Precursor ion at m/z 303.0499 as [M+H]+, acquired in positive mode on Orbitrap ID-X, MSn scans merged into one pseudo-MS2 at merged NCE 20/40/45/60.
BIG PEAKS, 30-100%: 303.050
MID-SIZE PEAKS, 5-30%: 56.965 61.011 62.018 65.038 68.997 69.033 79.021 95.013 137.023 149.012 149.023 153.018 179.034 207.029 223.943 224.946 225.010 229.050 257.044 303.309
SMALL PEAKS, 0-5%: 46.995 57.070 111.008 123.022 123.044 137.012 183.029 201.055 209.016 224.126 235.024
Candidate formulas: C15H10O7 (-0.1 ppm), C10H13F3O5S (-3.2 ppm), C9H16Cl2N2O5 (-3.3 ppm), C10H19ClO4S2 (+4.3 ppm); 37 CHNOPSFCl formulas within 5 ppm
Which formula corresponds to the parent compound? C15H10O7
What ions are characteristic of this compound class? 153.018 = flavonoid A-ring RDA ion (1,3A+)
Based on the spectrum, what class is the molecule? Flavonoids
Connectivity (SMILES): O=c1c(O)c(-c2c(O)cccc2O)oc2cc(O)cc(O)c12
Record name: Viscidulin I
